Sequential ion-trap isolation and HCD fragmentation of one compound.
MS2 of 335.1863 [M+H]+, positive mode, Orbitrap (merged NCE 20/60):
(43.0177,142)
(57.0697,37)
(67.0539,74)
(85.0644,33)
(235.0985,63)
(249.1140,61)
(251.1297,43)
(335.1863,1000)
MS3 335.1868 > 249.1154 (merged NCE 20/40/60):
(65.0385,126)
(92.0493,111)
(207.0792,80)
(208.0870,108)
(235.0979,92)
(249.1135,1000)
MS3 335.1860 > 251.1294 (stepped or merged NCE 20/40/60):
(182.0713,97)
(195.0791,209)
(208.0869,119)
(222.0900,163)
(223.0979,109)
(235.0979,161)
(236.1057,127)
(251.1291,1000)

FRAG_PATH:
C20H23N4O+ -(C5H8O)-> C15H15N4+
Q: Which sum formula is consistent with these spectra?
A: C20H22N4O
Q: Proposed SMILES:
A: CCc1c(C)c(C#N)c2nc3ccccc3n2c1NCC1CCCO1
